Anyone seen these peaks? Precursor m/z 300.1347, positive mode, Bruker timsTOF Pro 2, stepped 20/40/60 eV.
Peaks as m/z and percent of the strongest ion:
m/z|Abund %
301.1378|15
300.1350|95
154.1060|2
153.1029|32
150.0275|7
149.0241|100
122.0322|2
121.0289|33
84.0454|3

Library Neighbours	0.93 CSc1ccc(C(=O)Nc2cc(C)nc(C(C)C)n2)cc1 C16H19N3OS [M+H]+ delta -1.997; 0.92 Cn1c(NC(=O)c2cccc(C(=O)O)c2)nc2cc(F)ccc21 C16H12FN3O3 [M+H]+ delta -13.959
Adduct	[M+H]+
Formula	C16H17N3O3
Smiles	Cc1cc(NC(=O)c2ccc3c(c2)OCO3)nc(C(C)C)n1
